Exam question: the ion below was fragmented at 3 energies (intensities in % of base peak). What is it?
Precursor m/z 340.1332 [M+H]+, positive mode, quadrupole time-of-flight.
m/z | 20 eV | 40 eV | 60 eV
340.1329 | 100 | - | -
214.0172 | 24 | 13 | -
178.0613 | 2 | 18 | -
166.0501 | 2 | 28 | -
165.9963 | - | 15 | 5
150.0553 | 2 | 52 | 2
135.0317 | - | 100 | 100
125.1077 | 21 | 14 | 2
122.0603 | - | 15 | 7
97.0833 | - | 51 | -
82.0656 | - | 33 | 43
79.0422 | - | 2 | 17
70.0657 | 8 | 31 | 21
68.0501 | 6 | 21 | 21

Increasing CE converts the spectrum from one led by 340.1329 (C15H22N3O4S+) to one led by 135.0317 (C7H5NO2+).
Q: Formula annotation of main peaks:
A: 214.0172 C8H8NO4S+; 165.9963 C7H4NO2S+; 150.0553 C8H8NO2+; 135.0317 C7H5NO2+; 125.1077 C7H13N2+; 122.0603 C7H8NO+; 82.0656 C5H8N+; 79.0422 C5H5N+
Q: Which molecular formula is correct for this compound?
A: C15H21N3O4S
Q: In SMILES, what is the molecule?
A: COC(=O)Nc1ccc(S(=O)(=O)N(C2CC2)C2CCNC2)cc1
